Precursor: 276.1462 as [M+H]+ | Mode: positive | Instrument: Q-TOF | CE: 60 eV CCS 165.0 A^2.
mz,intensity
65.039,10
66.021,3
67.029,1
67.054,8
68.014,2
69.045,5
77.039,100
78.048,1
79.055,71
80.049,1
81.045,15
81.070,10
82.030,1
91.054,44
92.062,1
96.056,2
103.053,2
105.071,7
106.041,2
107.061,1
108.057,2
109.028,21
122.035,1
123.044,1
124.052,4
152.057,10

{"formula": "C13H17N5O2", "smiles": "Cn1nnc2c(=O)n(CC3CCC4(CCC4)O3)cnc21"}
